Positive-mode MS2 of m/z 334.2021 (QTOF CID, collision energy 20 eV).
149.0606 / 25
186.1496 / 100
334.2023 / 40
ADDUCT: [M+H]+
CANDIDATE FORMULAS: C12H27N7O2S (+0.4 ppm), C19H27NO4 (+2.4 ppm), C9H25F2N7O4 (+3.6 ppm), C20H28FNS (+6.5 ppm), C15H29FN3O2P (-10.0 ppm); 21 CHNOPSFCl formulas within 10 ppm
FORMULA: C19H27NO4
FRAGMENTS: 186.1496 C10H20NO2+, 149.0606 C9H9O2+
SMILES: CCOC1CC(O)C12CCN(C(=O)c1ccc(CC)cc1O)CC2
